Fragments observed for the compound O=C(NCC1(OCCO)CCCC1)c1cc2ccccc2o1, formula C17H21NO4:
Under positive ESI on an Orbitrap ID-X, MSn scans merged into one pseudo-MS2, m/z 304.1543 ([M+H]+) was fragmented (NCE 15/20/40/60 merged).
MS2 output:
**Major (30-100%)** 81.0698 [C6H9+] / 89.0384 [C7H5+] / 145.0283 [C9H5O2+] / 242.1175 [C15H16NO2+]
**Moderate (5-30%)** 63.0228 [C5H3+] / 79.0541 [C6H7+] / 91.0541 [C7H7+] / 119.0490 [C8H7O+] / 162.0549 [C9H8NO2+] / 174.0550 [C10H8NO2+]
**Minor (0-5%)** 53.0385 [C4H5+]
